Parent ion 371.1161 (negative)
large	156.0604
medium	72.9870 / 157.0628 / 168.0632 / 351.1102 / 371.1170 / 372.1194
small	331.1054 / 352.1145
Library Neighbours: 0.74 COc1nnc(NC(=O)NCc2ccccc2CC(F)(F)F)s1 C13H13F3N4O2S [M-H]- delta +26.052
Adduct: [M-H]-
Formula: C16H19F3N4OS
Fragments: 351.1102 C16H17F2N4OS-; 331.1054 C16H16FN4OS-; 168.0632 C9H8F2N-; 156.0604 C6H10N3S-
Smiles: CC(C)(C)c1nnc(NC(=O)NC(Cc2ccccc2)C(F)(F)F)s1
Name: 3-(5-tert-butyl-1,3,4-thiadiazol-2-yl)-1-(1,1,1-trifluoro-3-phenylpropan-2-yl)urea
Instrument: Bruker timsTOF Pro 2
Collision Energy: 20/40/60 eV combined
Ccs: 188.2
